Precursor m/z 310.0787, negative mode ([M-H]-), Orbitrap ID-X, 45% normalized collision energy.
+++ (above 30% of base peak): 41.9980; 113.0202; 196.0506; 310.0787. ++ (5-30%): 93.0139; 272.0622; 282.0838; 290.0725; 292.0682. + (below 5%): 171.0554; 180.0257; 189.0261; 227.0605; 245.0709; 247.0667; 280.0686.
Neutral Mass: 311.0870
Precursor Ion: C17H10F2N3O-
Fragments: 292.0682 C17H8F2N3-; 290.0725 C17H9FN3O-; 282.0838 C16H10F2N3-; 272.0622 C17H7FN3-; 196.0506 C11H6N3O-; 113.0202 C6H3F2-; 93.0139 C6H2F-; 41.9980 CNO-
Neutral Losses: H2O (water) to 292.0682; FH (hydrogen fluoride) to 290.0725; CO (carbon monoxide) to 282.0838
Diagnostic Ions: 41.9980 = cyanate
Formula: C17H11F2N3O
Rdbe: 13
Groups: amide, benzene ring, pyrimidine, aryl fluoride
Smiles: c1ccc(-c2ncc(NC(=O)c3ccc(F)c(F)c3)cn2)cc1
